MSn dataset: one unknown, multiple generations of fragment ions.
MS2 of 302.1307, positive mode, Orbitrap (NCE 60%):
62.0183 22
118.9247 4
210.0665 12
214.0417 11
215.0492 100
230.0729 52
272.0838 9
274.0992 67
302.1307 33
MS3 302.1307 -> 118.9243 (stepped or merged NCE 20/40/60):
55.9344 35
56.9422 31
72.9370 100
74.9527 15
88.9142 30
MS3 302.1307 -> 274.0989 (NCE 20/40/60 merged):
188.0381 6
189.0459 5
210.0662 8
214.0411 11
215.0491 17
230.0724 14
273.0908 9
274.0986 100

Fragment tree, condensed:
C16H17FN3O2+ -(C2H4)-> C14H13FN3O2+
Which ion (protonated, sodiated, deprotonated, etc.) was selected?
[M+H]+
Based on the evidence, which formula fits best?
C16H16FN3O2
Tentative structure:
CCn1cc(C#N)c(=O)c2cc(F)c(N3CCOCC3)cc21
